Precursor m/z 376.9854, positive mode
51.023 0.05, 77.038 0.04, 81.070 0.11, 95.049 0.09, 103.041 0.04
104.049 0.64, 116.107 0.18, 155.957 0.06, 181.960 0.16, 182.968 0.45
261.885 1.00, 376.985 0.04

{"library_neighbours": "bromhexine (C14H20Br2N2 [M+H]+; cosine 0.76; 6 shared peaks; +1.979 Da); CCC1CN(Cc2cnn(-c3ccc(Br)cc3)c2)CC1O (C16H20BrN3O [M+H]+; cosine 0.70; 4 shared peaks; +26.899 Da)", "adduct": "[M+H]+", "formula": "C13H18Br2N2O", "fragments": "261.885 C7H6Br2N+; 182.968 C7H6BrN+; 116.107 C6H14NO+", "diagnostic_ions": "77.038 = phenyl", "class": "Benzene and substituted derivatives / Phenylmethylamines", "groups": "alcohol; secondary amine; aniline nitrogen; benzene ring; aryl bromide", "smiles": "N(Cc1cc(Br)cc(Br)c1N)C1CCC(O)CC1", "instrument": "Orbitrap ID-X, MSn scans merged into one pseudo-MS2", "collision_energy": "stepped or merged NCE 20/30/40/60"}
